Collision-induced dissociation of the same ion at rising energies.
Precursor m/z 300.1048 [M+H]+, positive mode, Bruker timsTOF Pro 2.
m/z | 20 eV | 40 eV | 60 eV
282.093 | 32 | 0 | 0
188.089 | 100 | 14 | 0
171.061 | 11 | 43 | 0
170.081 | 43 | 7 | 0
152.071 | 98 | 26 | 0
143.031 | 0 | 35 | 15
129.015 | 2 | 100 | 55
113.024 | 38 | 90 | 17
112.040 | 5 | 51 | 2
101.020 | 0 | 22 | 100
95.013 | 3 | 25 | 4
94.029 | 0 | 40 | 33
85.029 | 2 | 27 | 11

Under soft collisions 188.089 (C9H12F2NO+) leads; under hard collisions 101.020 (C5H3F2+) leads.
FRAGMENTS: 282.093 C14H14F2NO3+; 188.089 C9H12F2NO+; 171.061 C9H9F2O+; 170.081 C8H12NO3+; 143.031 C7H5F2O+; 129.015 C6H3F2O+; 113.024 C5H5O3+; 112.040 C5H6NO2+
FORMULA: C14H15F2NO4
SMILES: CC(COc1ccc(F)cc1F)NC(=O)C1CC1C(=O)O
NAME: 2-{[1-(2,4-difluorophenoxy)propan-2-yl]carbamoyl}cyclopropane-1-carboxylic acid
